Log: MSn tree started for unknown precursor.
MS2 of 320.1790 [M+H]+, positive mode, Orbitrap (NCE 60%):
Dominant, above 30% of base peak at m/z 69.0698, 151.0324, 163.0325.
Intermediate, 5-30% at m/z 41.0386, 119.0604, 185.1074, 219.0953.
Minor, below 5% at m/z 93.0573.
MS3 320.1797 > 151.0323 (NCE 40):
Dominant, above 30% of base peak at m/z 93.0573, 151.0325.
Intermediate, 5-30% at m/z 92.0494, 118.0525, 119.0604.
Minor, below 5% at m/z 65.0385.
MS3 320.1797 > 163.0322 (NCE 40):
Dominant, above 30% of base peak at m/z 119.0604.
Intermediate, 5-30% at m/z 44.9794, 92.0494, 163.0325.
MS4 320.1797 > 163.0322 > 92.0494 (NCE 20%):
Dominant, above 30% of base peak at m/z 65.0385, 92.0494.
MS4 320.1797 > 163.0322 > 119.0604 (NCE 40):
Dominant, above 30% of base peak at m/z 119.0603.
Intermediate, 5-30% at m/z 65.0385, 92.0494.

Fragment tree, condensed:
C17H26N3OS+ -(C10H19NO)-> C7H7N2S+
C17H26N3OS+ -(C9H19NO)-> C8H7N2S+ -(C2HNS)-> C6H6N+
C17H26N3OS+ -(C9H19NO)-> C8H7N2S+ -(CS)-> C7H7N2+
Question: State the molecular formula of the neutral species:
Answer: C17H25N3OS
Question: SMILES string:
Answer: CCCCC(=O)NC(=S)Nc1ccccc1N1CCCCC1
